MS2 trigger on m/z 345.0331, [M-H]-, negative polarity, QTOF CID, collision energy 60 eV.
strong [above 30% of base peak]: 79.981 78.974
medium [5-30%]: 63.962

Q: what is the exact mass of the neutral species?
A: 346.0406
Q: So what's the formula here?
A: C11H14N4O5S2
Q: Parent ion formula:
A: C11H13N4O5S2-
Q: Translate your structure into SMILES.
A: C(CNC(=O)c1nc(S(C)(=O)=O)n2ccccc12)S(N)(=O)=O
